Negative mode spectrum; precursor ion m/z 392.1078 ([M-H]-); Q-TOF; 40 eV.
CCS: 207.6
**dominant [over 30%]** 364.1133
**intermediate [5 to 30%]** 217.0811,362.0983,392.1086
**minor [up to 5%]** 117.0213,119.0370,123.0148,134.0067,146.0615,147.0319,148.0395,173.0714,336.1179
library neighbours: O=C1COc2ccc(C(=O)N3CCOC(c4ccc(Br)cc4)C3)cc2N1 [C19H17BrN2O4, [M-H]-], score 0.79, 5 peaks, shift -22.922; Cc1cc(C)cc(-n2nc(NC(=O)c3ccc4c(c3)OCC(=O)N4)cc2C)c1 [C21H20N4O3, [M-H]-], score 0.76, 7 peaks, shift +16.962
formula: C21H19N3O3S
neutral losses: CO (carbon monoxide) to 364.1133, CH2O (formaldehyde) to 362.0983
smiles: O=C1COc2ccc(C(=O)N3CCC(c4nc5ccccc5s4)CC3)cc2N1
